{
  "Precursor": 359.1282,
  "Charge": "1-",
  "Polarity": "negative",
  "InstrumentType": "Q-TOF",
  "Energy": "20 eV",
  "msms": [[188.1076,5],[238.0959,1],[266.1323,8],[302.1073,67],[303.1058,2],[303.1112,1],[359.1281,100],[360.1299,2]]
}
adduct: [M-H]-
formula: C18H21ClN4O2
precursor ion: C18H20ClN4O2-
smiles: Cc1ccccc1C(=O)NC1CCN(c2cnn(C)c(=O)c2Cl)CC1
